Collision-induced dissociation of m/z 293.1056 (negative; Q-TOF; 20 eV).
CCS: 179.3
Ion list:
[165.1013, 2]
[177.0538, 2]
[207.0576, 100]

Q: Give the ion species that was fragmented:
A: [M-H]-
Q: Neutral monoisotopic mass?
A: 294.1128
Q: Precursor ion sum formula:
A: C13H14FN4O3-
Q: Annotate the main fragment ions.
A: 207.0576 C10H8FN2O2-
Q: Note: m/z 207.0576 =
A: C10H8FN2O2-
Q: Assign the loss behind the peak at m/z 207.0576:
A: C3H6N2O
Q: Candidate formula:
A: C13H15FN4O3
Q: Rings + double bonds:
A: 8
Q: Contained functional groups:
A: amide, imide, aniline nitrogen, urea, benzene ring, aryl fluoride
Q: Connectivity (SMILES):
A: N1CCN(C(=O)CNc2cc(C(N)=O)cc(F)c2C)C1=O
